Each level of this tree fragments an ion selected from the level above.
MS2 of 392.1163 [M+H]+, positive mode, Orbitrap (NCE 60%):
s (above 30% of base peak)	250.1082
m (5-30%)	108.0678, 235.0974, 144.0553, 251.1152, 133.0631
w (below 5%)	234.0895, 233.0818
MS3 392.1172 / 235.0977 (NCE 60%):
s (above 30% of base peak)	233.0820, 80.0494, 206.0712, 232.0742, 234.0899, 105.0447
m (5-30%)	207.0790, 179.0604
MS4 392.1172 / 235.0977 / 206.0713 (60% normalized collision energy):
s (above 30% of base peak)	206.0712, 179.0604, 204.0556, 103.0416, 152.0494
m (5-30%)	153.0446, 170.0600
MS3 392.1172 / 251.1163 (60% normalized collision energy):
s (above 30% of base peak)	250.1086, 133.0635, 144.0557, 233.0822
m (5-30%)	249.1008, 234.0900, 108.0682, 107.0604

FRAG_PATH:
C20H18N5O2S+, minus C6H7NO2S gives C14H11N4+, minus CH3N gives C13H8N3+
C20H18N5O2S+, minus C6H5O2S gives C14H13N5+
Candidate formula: C20H17N5O2S
Translate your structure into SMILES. Nc1ccc(Nc2nc3ccccc3nc2NS(=O)(=O)c2ccccc2)cc1
